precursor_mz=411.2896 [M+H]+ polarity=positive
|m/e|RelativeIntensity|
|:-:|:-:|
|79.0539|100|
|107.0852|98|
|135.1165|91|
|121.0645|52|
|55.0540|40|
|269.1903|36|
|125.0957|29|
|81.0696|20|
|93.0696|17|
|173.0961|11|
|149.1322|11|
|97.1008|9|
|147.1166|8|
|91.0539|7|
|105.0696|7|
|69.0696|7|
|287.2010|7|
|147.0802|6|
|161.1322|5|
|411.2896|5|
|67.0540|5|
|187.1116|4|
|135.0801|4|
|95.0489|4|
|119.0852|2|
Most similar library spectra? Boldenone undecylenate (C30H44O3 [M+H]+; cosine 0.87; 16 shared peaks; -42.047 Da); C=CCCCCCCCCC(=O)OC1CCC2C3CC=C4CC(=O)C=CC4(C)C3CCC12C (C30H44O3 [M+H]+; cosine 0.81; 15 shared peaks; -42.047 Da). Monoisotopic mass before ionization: 410.2821. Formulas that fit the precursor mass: C27H38O3 (+0.6 ppm), C25H40F2S (+1.1 ppm), C21H44Cl2N2O (-1.8 ppm), C22H39ClN4O (+2.6 ppm); 17 CHNOPSFCl formulas within 5 ppm. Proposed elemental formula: C27H38O3. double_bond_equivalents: 9. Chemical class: Lipids and lipid-like molecules > Steroids and steroid derivatives > Steroid esters. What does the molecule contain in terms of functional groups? ester; ketone; steroid-type tetracycle. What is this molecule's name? Boldenone Cypionate. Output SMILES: C1(=O)C=CC2(C)C(=C1)CCC1C2CCC2(C)C(OC(=O)CCC3CCCC3)CCC12. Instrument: Orbitrap ID-X. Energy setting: merged NCE 20/30/60.
